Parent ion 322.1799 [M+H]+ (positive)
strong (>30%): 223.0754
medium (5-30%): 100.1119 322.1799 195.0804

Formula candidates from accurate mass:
C21H23NO2 (-0.8 ppm), C14H20FN7O (+4.0 ppm), C18H24FNO3 (-4.4 ppm); 14 CHNOPSFCl formulas within 5 ppm
Molecular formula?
C21H23NO2
Can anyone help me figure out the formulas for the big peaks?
223.0754 C15H11O2+; 195.0804 C14H11O+; 100.1119 C6H14N+
Propose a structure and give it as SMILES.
O=C1c2ccccc2C(O)(Cc2ccccc2)N1C1CCCCC1
MS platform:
Orbitrap ID-X
CE:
NCE 15
